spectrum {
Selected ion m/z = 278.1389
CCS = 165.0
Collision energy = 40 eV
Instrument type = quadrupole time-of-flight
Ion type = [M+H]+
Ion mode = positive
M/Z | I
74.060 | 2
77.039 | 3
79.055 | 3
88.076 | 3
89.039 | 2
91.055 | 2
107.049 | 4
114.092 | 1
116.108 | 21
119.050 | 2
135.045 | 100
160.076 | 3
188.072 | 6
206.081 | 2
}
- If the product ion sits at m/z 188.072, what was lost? C4H10O2
- Predicted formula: C15H19NO4
- What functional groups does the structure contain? carboxylic acid, amide, benzene ring
- What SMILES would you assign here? CC1CCOCCN1C(=O)Cc1cccc(C(=O)O)c1
